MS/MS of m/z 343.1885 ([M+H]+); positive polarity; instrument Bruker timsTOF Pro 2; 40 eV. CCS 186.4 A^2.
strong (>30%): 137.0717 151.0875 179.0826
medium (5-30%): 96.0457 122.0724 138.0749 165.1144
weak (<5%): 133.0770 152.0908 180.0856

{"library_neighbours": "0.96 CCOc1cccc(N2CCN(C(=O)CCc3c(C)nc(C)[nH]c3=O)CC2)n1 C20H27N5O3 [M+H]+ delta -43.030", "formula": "C17H22N6O2", "smiles": "Cc1nc(C)c(CCC(=O)N2CCN(c3ncccn3)CC2)c(=O)[nH]1"}
